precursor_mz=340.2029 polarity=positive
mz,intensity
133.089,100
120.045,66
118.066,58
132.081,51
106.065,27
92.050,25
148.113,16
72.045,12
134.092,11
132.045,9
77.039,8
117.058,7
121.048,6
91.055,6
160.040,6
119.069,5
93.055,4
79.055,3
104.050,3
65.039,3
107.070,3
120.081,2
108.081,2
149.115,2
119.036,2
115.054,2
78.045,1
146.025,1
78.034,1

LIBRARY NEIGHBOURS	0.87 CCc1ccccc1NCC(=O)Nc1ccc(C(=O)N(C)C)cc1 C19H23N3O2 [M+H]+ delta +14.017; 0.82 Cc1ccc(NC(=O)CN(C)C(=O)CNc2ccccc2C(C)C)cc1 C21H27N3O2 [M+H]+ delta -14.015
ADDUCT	[M+H]+
FORMULA	C20H25N3O2
SMILES	c1cc(NC(=O)CNc2ccccc2C(C)C)ccc1C(=O)N(C)C
INSTRUMENT	Bruker timsTOF Pro 2
COLLISION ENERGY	60 eV
CCS	196.0
